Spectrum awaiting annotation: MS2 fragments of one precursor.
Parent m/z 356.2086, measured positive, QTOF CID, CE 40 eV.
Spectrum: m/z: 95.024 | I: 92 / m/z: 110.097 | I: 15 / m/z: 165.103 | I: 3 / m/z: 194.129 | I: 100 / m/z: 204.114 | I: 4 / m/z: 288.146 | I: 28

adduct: [M+H]+
neutral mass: 355.2008
fragments: 288.146 C14H18N5O2+; 194.129 C10H16N3O+; 95.024 C4H3N2O+
formula: C19H25N5O2
rdbe: 10
smiles: Cc1noc(C23CCCC2CN(C(=O)c2ccnn2C2CCCC2)C3)n1
